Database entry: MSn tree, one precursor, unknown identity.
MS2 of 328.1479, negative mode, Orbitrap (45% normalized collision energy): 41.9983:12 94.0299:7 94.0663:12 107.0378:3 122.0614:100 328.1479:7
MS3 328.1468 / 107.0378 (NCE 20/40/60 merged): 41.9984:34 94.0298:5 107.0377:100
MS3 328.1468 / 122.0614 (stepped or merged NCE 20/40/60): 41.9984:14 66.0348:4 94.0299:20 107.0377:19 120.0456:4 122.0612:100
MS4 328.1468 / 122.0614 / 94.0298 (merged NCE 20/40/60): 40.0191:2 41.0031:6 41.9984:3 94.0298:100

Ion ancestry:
C18H19FN3O2-, minus C12H14FN2O gives C6H5NO-
C18H19FN3O2-, minus C11H11FN2O gives C7H8NO-, minus C2H4 gives C5H4NO-
1. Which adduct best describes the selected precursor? [M-H]-
2. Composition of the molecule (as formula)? C18H20FN3O2
3. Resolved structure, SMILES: c1c(C(=O)NC2CCN(c3ccccc3F)C2)cc(CC)[nH]c1=O
4. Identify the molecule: 6-ethyl-N-[1-(2-fluorophenyl)pyrrolidin-3-yl]-2-oxo-1,2-dihydropyridine-4-carboxamide
